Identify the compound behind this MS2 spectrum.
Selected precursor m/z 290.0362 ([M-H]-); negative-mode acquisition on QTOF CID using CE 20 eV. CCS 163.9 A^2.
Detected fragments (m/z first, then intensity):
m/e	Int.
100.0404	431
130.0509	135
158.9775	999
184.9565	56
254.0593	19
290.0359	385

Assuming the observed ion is [M-H]-, M is 290.0362 + 1.0073 = 291.0435 Da.
Searched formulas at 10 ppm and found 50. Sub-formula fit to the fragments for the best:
C7H12ClF2N3O5 +0.4 ppm, 97%
C12H15Cl2NO3 +2.0 ppm, 100%
C11H15ClNO4P +2.6 ppm, 100%
Tie-break: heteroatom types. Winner C12H15Cl2NO3 (+2.0 ppm, RDBE 5); runner-up C11H15ClNO4P needs more element kinds.
Interpretation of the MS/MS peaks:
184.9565 C8H3Cl2O-, loss of C4H11NO2
158.9775 C7H5Cl2-, loss of C5H9NO3
130.0509 C5H8NO3-, loss of C7H6Cl2
100.0404 C4H6NO2-, loss of C8H8Cl2O
Observed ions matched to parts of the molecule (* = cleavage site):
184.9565 *C(=O)Cc1cccc(Cl)c1Cl
158.9775 *Cc1cccc(Cl)c1Cl
130.0509 *C(=O)NC(C)(CO)CO
Identified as CC(CO)(CO)NC(=O)Cc1cccc(Cl)c1Cl (molecular formula C12H15Cl2NO3).
